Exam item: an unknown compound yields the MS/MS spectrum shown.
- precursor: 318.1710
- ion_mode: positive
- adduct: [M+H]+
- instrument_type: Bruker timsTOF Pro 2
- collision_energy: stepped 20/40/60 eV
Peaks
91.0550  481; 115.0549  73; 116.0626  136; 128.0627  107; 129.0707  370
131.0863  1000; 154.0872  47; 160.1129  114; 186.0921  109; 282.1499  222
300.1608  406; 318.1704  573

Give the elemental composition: C18H23NO4. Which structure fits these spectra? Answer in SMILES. CN(CC1CCc2ccccc21)C(=O)C1=CC(O)C(O)C(O)C1. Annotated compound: (3R,4S,5R)-N-[(2,3-dihydro-1H-inden-1-yl)methyl]-3,4,5-trihydroxy-N-methylcyclohex-1-ene-1-carboxamide.
